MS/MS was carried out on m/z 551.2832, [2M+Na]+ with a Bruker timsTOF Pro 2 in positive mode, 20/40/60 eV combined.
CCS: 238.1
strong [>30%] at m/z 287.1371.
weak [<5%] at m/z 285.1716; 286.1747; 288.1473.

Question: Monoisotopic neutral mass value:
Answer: 264.1474
Question: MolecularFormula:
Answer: C14H20N2O3
Question: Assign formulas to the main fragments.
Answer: 287.1371 C14H20N2NaO3+
Question: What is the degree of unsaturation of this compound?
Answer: 6
